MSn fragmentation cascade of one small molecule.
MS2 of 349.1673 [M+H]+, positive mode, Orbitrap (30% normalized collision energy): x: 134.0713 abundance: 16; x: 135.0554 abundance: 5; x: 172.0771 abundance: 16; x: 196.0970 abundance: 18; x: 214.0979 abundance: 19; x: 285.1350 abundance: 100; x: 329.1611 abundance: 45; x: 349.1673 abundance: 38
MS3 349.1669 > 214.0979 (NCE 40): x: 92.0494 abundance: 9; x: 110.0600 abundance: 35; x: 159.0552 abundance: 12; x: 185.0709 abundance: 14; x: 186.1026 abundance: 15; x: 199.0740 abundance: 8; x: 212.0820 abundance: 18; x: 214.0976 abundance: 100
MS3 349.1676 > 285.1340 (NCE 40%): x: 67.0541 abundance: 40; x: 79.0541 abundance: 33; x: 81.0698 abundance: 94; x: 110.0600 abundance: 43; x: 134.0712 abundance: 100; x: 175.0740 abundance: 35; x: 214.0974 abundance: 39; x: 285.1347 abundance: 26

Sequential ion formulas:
C17H22FN4O3+ -(C5H10FNO2)-> C12H12N3O+
C17H22FN4O3+ -(C2H5FO)-> C15H17N4O2+
formula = C17H21FN4O3
smiles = Cc1cccc(-c2noc(CC3CCN(C(=O)OCCF)CC3)n2)n1
